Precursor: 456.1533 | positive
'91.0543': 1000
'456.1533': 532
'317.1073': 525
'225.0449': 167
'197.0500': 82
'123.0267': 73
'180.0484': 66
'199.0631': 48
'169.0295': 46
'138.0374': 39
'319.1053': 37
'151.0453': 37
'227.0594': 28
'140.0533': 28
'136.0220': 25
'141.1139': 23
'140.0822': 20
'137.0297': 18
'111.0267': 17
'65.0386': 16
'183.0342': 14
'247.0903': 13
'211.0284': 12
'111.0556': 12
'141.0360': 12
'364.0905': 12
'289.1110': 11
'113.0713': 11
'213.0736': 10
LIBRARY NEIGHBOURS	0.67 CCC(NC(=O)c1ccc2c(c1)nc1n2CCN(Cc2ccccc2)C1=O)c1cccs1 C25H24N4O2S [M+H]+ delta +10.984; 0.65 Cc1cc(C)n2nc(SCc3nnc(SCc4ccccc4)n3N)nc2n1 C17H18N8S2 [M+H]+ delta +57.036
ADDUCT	[M+H]+
FORMULA	C22H25N5O2S2
FRAGMENTS	317.1073 C15H17N4O2S+, 197.0500 C7H9N4OS+, 180.0484 C9H10NOS+, 123.0267 C7H7S+, 91.0543 C7H7+
SMILES	O=C(CSc1nnc(N2CCOCC2)n1Cc1ccccc1)N1CCc2sccc2C1
INSTRUMENT	Bruker timsTOF Pro 2
COLLISION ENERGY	20/40/60 eV combined
CCS	211.2
